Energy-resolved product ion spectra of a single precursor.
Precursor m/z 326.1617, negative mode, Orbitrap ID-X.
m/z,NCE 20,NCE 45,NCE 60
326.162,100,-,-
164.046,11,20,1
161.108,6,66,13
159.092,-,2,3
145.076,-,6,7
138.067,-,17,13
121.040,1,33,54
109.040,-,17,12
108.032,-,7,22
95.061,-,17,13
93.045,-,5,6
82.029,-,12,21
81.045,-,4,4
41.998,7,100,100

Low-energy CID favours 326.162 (C17H20N5O2-), whereas high-energy CID favours 41.998 (CNO-).
How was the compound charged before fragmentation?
[M-H]-
Write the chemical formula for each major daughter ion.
164.046 C7H6N3O2-, 161.108 C10H13N2-, 138.067 C6H8N3O-, 121.040 C6H5N2O-, 109.040 C5H5N2O-, 95.061 C5H7N2-, 82.029 C4H4NO-, 41.998 CNO-
Assigned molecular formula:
C17H21N5O2
Structure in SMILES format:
Cn1nccc1C12CCC(C1)C2C(=O)NCCc1cnc(=O)[nH]c1
